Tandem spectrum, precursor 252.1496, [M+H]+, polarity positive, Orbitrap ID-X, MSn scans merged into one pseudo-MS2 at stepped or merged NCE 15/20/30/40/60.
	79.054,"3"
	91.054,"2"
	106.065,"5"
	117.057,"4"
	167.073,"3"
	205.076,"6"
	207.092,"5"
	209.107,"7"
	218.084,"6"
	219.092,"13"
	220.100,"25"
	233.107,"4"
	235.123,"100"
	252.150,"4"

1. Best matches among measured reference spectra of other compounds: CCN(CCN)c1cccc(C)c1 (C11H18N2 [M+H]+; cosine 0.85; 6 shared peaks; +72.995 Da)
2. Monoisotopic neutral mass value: 251.1422
3. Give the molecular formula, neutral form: C16H17N3
4. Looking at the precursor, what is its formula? C16H18N3+
5. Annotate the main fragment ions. 235.123 C16H15N2+; 220.100 C15H12N2+; 219.092 C15H11N2+; 218.084 C15H10N2+; 209.107 C14H13N2+; 207.092 C14H11N2+; 205.076 C14H9N2+; 79.054 C6H7+
6. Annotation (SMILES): Cc1cccc2nc(C(C)N)n(-c3ccccc3)c12
7. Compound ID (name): (R)-1-(7-METHYL-1-PHENYL-1H-BENZO[D]IMIDAZOL-2-YL)ETHANAMINE
